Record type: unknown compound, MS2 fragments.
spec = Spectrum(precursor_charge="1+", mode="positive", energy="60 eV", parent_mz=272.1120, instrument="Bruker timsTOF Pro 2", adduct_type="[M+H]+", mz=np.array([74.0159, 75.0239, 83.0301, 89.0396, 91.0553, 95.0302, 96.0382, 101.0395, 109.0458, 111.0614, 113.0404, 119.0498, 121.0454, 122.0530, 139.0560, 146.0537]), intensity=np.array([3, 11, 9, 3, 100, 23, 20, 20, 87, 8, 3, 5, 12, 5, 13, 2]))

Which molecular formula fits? C13H18FNO2S
Please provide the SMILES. O=S(C)(=O)c1ccc(C(C)NCC(=C)C)cc1F
